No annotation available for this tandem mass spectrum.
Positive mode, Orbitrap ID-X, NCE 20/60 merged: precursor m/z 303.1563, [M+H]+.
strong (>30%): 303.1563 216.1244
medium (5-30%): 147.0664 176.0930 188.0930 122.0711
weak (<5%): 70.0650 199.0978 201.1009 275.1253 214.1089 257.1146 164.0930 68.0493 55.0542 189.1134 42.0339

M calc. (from [M+H]+): 303.1563 - 1.0073 = 302.1490 Da
Q: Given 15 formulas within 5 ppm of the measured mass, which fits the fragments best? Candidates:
C14H18N6O2 -0.3 ppm, 100%
C9H19ClN10 +2.5 ppm, 15%
C9H18F4N6O +4.0 ppm, 15%
C11H19FN6O3 -4.1 ppm, 17%
C14H18N6O2 explains the most fragment signal, so it is taken as the formula (-0.3 ppm, 9 rings plus double bonds).
Here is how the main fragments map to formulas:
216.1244 C11H14N5+, loss of C3H5NO2
201.1009 C10H11N5+, loss of C4H8NO2
199.0978 C11H11N4+, loss of C3H8N2O2
188.0930 C9H10N5+, loss of C5H9NO2
176.0930 C8H10N5+, loss of C6H9NO2
147.0664 C7H7N4+, loss of C7H12N2O2
70.0650 C4H8N+, loss of C10H11N5O2; pyrrolinium (proline/pyrrolidine immonium)
Best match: Cc1nc(N2CCC(N3CCOC3=O)C2)c2cnn(C)c2n1 [C14H18N6O2]
Chiral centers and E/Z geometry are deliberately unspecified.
